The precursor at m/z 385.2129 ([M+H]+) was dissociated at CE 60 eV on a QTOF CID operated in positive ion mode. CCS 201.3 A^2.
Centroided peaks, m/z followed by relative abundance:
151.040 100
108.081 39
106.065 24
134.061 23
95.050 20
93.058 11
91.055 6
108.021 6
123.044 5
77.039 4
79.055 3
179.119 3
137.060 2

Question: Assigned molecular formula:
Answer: C22H28N2O4
Question: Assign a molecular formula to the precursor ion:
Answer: C22H29N2O4+
Question: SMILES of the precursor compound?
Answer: CCNC(=O)c1ccc(C)c(NC(=O)c2ccc(OC)cc2OCC(C)C)c1
